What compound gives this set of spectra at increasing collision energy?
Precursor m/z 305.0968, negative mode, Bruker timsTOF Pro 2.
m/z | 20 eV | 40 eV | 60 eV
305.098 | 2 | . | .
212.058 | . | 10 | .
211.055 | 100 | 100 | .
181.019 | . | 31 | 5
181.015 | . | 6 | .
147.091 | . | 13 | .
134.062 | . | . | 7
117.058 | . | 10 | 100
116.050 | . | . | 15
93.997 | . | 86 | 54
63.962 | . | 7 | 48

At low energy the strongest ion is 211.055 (C9H11N2O2S-), but at high energy 117.058 (C8H7N-) outgrows it.
Adduct	[M-H]-
Formula	C15H18N2O3S
Smiles	c12ccc(S(=O)(=O)NC)cc1N(C(=O)C1=CCCC1)CC2
Name	1-(cyclopent-1-ene-1-carbonyl)-N-methyl-2,3-dihydro-1H-indole-6-sulfonamide
